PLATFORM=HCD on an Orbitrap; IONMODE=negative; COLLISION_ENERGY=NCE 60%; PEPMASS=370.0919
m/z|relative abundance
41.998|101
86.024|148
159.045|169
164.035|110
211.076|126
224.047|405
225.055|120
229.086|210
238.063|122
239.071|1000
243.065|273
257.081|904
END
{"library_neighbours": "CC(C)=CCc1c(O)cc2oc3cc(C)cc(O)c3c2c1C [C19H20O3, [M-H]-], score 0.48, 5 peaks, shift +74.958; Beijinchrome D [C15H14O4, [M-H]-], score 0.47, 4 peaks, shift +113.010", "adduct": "[M-H]-", "formula": "C19H17NO7", "fragments": "257.081 C15H13O4-, 239.071 C15H11O3-, 224.047 C14H8O3-", "diagnostic_ions": "41.998 = cyanate", "class": "Phenylpropanoids and polyketides / Tetracyclines", "smiles": "NC(=O)C1=C(O)C2(O)C(=O)C3=C(O)c4c(O)cccc4CC3CC2CC1=O", "name": "Incyclinide"}
